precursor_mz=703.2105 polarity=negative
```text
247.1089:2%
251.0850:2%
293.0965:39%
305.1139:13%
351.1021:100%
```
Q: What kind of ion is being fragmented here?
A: [2M-H]-
Q: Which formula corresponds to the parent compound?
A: C16H20N2O5S
Q: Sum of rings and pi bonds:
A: 8
Q: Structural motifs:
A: carboxylic acid; amide; thioether; benzene ring
Q: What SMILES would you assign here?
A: CC(=O)N1CSCC1C(=O)NCCc1ccc(OCC(=O)O)cc1
Q: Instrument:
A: Bruker timsTOF Pro 2
Q: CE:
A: 40 eV
Q: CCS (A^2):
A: 255.6
